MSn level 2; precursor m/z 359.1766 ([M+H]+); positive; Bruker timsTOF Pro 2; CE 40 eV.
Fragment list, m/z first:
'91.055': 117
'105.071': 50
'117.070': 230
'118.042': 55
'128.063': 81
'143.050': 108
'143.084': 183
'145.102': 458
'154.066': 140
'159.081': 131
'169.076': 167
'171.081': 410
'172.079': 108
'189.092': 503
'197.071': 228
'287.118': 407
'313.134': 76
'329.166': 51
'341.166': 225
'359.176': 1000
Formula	C23H22N2O2
Smiles	C1CCOCC1c1cccc(C(=O)Nc2cccc(-c3ccncc3)c2)c1
